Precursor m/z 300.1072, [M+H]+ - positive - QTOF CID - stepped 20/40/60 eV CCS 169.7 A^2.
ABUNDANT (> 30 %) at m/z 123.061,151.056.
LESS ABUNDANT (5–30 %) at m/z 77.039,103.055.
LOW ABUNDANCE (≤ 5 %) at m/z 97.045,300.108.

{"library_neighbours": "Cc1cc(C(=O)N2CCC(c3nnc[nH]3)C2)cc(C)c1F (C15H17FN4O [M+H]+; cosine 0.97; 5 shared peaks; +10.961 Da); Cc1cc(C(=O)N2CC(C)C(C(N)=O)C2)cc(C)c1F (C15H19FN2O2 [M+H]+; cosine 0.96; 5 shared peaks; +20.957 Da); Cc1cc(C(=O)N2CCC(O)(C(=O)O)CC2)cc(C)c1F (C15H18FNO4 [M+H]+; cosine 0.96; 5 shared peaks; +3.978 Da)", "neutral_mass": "299.0991", "candidate_formulas": "C14H18FNO3S (+2.6 ppm), C9H19ClFN5OS (+5.5 ppm), C17H17NO2S (+6.4 ppm), C9H16F3N5OS (-9.5 ppm); 33 CHNOPSFCl formulas within 10 ppm", "formula": "C14H18FNO3S", "fragments": "151.056 C9H8FO+; 123.061 C8H8F+; 103.055 C8H7+", "diagnostic_ions": "77.039 = phenyl", "rdbe": "6", "name": "4-fluoro-N-[(1-methanesulfonylcyclopropyl)methyl]-3,5-dimethylbenzamide", "smiles": "Cc1cc(C(=O)NCC2(S(C)(=O)=O)CC2)cc(C)c1F"}
